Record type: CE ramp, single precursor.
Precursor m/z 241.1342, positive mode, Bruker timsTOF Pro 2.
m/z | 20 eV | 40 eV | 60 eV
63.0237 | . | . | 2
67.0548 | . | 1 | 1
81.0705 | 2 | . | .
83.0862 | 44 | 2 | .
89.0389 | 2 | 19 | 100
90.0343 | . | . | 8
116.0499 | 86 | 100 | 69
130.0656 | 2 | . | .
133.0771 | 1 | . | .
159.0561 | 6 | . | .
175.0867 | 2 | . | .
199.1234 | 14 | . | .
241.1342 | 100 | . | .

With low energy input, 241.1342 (C15H17N2O+) is the prominent product ion; with high energy input, 89.0389 (C7H5+) is.
Anyone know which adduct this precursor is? [M+H]+. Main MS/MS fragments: 199.1234 C13H15N2+, 116.0499 C8H6N+, 89.0389 C7H5+, 83.0862 C6H11+. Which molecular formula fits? C15H16N2O. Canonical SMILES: c1(CNC(=O)CC2C=CCC2)cccc(C#N)c1.
